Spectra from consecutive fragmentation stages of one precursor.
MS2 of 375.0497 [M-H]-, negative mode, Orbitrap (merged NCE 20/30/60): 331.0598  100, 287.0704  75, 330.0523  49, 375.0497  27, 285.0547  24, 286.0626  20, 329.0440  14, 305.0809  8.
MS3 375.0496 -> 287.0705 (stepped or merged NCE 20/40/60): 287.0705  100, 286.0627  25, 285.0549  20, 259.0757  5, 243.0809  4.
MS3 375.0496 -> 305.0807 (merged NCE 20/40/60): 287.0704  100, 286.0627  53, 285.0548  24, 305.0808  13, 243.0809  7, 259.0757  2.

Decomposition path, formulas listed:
C21H11O7- -(C2O4)-> C19H11O3-
- Which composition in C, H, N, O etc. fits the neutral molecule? C21H12O7
- State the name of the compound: 6-Carboxyfluorescein
- SMILES: O=C(O)c1ccc2c(c1)C1(OC2=O)c2ccc(O)cc2Oc2cc(O)ccc21
